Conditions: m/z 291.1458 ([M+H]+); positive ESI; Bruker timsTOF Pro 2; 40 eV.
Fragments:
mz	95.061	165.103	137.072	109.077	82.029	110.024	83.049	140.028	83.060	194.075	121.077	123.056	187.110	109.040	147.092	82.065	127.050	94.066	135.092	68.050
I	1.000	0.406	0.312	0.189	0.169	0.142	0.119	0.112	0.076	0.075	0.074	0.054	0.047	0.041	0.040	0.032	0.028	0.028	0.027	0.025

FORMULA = C14H18N4O3
SMILES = Cc1cc(C(=O)NC2CCCOC2c2cnn(C)c2)on1
